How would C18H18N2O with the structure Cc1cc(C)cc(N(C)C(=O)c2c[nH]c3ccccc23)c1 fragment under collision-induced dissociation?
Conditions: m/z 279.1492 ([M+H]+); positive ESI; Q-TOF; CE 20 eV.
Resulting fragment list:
279.1500:999[C18H19N2O+] 162.0919:998[C10H12NO+] 136.1125:778[C9H14N+] 144.0450:657[C9H6NO+] 134.0972:109[C9H12N+] 121.0893:44[C8H11N+]
